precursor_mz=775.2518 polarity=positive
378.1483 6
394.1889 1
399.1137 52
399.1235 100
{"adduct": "[2M+Na]+", "formula": "C16H20N6O3S", "instrument": "Bruker timsTOF Pro 2", "collision_energy": "20 eV", "ccs": "272.4"}
